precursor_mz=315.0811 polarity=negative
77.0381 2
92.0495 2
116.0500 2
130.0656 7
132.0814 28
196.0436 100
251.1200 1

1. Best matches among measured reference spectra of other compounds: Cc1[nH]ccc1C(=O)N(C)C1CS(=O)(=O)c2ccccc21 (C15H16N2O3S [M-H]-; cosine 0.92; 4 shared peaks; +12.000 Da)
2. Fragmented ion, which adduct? [M-H]-
3. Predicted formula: C16H16N2O3S
4. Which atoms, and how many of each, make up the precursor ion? C16H15N2O3S-
5. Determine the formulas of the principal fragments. 196.0436 C9H10NO2S-; 132.0814 C9H10N-; 130.0656 C9H8N-
6. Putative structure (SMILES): c1cccc2c1CN(C(=O)Nc1ccccc1)CCS2(=O)=O
7. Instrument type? Bruker timsTOF Pro 2
8. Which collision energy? stepped 20/40/60 eV
9. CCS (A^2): 180.6
